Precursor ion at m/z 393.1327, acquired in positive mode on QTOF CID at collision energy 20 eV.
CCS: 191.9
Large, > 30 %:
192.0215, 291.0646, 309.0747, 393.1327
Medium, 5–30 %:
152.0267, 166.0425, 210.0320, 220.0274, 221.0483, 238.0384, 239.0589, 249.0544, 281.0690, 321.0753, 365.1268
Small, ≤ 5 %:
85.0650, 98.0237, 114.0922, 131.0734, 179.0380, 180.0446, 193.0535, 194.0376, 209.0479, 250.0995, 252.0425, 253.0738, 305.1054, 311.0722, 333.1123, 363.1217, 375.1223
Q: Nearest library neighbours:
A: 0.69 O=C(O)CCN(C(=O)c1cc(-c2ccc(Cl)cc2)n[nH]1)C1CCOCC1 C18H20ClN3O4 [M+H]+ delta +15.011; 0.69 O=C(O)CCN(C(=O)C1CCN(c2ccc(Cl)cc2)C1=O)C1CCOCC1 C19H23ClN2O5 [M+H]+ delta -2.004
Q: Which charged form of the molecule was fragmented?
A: [M+H]+
Q: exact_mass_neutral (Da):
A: 392.1251
Q: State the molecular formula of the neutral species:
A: C18H21ClN4O4
Q: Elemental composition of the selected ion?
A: C18H22ClN4O4+
Q: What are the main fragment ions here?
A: 333.1123 C16H18ClN4O2+, 321.0753 C14H14ClN4O3+, 309.0747 C13H14ClN4O3+, 291.0646 C13H12ClN4O2+, 220.0274 C10H7ClN3O+
Q: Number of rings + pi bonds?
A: 10
Q: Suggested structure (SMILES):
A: Cc1c(C(=O)N(CCC(=O)O)C2CCOCC2)nnn1-c1ccccc1Cl
